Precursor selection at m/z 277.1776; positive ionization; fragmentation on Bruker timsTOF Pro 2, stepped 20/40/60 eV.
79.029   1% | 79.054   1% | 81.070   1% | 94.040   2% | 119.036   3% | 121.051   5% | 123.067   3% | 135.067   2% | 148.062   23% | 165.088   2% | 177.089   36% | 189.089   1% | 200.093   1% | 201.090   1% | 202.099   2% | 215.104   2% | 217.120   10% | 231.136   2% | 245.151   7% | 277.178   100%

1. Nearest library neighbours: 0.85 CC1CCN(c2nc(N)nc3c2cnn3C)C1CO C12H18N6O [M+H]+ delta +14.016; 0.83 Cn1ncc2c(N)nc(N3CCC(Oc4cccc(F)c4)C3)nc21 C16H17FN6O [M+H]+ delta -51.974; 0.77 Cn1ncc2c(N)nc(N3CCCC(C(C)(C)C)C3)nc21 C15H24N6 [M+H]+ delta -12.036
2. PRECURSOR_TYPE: [M+H]+
3. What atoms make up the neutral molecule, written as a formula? C13H20N6O
4. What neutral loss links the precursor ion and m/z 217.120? C3H8O
5. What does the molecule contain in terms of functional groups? methoxy, pyrrolidine, pyrazole, pyrimidine
6. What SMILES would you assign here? COCC1(C)CCN(c2nc(N)nc3c2cnn3C)C1
